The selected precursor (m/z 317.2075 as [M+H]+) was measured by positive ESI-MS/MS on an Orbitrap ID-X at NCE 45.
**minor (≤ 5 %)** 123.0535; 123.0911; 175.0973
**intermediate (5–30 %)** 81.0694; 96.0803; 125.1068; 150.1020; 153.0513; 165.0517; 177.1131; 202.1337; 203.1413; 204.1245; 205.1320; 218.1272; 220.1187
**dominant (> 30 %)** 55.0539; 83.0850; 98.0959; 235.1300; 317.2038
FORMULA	C16H24N6O
SMILES	C1CCCN(c2nc3nonc3nc2N2CCCCCC2)CC1
